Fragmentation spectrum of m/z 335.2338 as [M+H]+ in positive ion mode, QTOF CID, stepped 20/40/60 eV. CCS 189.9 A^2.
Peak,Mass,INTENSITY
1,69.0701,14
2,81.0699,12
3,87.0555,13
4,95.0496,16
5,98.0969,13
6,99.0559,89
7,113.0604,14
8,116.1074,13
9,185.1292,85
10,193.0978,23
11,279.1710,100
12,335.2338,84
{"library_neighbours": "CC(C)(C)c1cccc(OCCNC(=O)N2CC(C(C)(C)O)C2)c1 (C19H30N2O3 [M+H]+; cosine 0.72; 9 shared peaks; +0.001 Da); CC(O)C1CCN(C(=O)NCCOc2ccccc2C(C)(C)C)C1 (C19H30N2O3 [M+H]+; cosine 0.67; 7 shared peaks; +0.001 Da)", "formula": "C19H30N2O3", "fragments": "279.1710 C15H23N2O3+; 193.0978 C10H13N2O2+; 185.1292 C9H17N2O2+; 113.0604 C6H9O2+; 99.0559 C4H7N2O+; 98.0969 C6H12N+; 95.0496 C6H7O+; 69.0701 C5H9+", "name": "N-[2-(2-tert-butylphenoxy)ethyl]-3-(2-hydroxypropan-2-yl)azetidine-1-carboxamide", "smiles": "CC(C)(C)c1ccccc1OCCNC(=O)N1CC(C(C)(C)O)C1"}
